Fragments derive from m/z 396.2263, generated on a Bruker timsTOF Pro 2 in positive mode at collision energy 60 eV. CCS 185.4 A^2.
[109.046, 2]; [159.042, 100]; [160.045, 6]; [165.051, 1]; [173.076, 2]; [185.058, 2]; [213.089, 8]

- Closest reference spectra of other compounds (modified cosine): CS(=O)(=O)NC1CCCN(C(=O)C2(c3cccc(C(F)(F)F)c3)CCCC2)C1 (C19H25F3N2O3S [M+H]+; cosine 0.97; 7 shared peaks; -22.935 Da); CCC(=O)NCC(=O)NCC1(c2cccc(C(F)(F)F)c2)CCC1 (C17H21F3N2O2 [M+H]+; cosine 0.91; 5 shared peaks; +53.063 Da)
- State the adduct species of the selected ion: [M+H]+
- Which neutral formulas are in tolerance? C18H29F4N3O2 (-1.4 ppm), C21H28F3N3O (+1.5 ppm), C15H33N5O5S (-3.1 ppm), C21H31F2N3S (-4.2 ppm); 52 CHNOPSFCl formulas within 10 ppm
- MolecularFormula: C21H28F3N3O
- Which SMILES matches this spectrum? O=C(N1CCC(N2CCNCC2)C1)C1(c2cccc(C(F)(F)F)c2)CCCC1
